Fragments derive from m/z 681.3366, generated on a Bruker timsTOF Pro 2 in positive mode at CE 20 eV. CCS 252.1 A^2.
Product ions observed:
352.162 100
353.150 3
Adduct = [2M+Na]+
Neutral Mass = 329.1739
Formula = C18H23N3O3
